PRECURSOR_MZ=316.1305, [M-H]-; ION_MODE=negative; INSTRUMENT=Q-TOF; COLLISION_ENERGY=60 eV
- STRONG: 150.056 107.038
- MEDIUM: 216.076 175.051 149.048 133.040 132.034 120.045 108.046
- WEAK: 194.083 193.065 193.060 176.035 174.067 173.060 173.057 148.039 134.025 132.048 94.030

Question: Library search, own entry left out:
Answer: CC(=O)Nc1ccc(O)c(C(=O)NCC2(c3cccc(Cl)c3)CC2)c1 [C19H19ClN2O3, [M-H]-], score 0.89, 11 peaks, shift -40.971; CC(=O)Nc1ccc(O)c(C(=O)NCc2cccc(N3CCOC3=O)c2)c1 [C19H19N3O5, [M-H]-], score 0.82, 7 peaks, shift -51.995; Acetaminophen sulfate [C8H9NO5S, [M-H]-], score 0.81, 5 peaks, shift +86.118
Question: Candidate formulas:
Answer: C16H19N3O4 (+0.7 ppm), C12H26F2NO2PS (-3.8 ppm), C17H20FN3S (+5.0 ppm), C8H24ClN7O2S (-7.2 ppm); 42 CHNOPSFCl formulas within 10 ppm
Question: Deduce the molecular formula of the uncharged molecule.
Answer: C16H19N3O4
Question: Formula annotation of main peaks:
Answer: 150.056 C8H8NO2-; 133.040 C7H5N2O-; 107.038 C6H5NO-
Question: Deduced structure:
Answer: CC(=O)Nc1ccc(O)c(C(=O)N2C3CCC2CC(=O)NC3)c1
